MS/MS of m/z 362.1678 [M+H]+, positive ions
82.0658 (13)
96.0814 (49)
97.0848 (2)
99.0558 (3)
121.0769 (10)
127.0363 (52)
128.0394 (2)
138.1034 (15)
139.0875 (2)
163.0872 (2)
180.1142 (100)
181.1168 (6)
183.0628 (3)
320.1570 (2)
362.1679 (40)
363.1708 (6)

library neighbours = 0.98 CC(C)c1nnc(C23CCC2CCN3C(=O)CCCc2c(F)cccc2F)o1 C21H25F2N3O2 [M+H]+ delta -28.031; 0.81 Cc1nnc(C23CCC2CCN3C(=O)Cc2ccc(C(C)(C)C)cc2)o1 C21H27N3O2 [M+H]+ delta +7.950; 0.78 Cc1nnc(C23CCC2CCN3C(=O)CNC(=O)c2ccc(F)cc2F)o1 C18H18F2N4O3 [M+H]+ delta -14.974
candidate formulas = C13H29ClFN3O3S (+0.8 ppm), C19H21F2N3O2 (+0.9 ppm), C14H24FN5O3S (+5.9 ppm), C14H27F3NO4P (-6.8 ppm); 65 CHNOPSFCl formulas within 10 ppm
formula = C19H21F2N3O2
fragments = 127.0363 C7H5F2+, 96.0814 C6H10N+, 82.0658 C5H8N+
rdbe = 10
smiles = Cc1nnc(C23CCC2CCN3C(=O)CCCc2c(F)cccc2F)o1
instrument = Bruker timsTOF Pro 2
collision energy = stepped 20/40/60 eV
ccs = 179.1
